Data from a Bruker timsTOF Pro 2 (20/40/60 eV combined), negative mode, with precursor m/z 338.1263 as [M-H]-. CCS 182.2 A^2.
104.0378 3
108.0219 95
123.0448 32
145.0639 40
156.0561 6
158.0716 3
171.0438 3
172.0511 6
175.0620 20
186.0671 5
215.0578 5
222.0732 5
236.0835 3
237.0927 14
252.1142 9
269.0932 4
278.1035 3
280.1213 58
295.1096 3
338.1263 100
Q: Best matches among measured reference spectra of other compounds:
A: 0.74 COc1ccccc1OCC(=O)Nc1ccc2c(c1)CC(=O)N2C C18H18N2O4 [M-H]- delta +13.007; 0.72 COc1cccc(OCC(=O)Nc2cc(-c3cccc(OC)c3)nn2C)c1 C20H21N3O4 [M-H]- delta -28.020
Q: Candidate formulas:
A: C17H17N5O3 (+1.3 ppm), C12H17F4N5O2 (+5.1 ppm), C15H27Cl2NO3 (-9.5 ppm); 49 CHNOPSFCl formulas within 10 ppm
Q: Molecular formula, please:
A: C17H17N5O3
Q: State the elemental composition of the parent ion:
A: C17H16N5O3-
Q: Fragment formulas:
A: 280.1213 C15H14N5O-, 215.0578 C10H7N4O2-, 123.0448 C7H7O2-
Q: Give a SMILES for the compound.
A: COc1ccccc1OCC(=O)Nc1cccc(-n2nnnc2C)c1
